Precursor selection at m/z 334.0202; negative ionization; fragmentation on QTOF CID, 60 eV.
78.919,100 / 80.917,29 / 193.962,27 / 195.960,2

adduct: [M-H]-
neutral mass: 335.0269
formula: C14H14BrN3O2
precursor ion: C14H13BrN3O2-
diagnostic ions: 78.919 = bromide
rdbe: 9
smiles: O=C1CCN(C(=O)c2[nH]c3ccccc3c2Br)CCN1
